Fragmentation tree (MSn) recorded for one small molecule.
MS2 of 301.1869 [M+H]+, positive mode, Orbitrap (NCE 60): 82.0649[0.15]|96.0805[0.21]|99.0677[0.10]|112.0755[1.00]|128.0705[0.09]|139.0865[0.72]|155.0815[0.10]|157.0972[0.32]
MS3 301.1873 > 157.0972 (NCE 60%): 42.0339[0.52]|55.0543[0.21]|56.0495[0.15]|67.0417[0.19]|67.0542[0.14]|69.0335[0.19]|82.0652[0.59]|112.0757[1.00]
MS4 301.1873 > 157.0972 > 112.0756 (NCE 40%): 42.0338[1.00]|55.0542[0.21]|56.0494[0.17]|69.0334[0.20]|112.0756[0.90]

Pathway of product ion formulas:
C13H25N4O4+ -(C6H12N2O2)-> C7H13N2O2+ -(CH3NO)-> C6H10NO+
1. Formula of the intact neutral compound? C13H24N4O4
2. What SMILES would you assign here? CCCCNC(=O)NC(=O)CN1CCCC(O)(C(N)=O)C1
3. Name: 1-{2-[(butylcarbamoyl)amino]-2-oxoethyl}-3-hydroxypiperidine-3-carboxamide
